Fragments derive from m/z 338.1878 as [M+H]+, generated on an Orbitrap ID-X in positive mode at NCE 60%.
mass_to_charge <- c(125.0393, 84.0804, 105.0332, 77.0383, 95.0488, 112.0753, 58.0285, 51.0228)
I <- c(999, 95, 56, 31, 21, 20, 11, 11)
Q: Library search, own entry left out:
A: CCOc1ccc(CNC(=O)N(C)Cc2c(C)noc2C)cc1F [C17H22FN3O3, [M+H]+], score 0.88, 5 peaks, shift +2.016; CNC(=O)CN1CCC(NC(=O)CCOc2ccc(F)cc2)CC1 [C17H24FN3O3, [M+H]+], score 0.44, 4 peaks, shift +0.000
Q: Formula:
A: C17H24FN3O3
Q: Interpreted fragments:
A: 125.0393 C7H6FO+; 105.0332 C7H5O+; 84.0804 C5H10N+
Q: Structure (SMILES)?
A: CCOc1ccc(CNC(=O)N2CCCC(C(=O)NC)C2)cc1F
